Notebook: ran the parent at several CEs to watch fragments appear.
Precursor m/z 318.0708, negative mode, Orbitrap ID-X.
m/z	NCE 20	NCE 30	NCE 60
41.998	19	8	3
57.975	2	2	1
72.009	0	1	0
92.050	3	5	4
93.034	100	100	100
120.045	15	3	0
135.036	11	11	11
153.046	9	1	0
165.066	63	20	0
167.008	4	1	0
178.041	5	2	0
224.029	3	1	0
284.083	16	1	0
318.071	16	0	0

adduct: [M-H]-
fragments: 165.066 C8H9N2O2-, 120.045 C7H6NO-, 93.034 C6H5O-, 41.998 CNO-
formula: C15H14FN3O2S
smiles: O=C(COc1ccccc1)NNC(=S)Nc1ccc(F)cc1
name: N-(4-fluorophenyl)-2-(phenoxyacetyl)hydrazinecarbothioamide
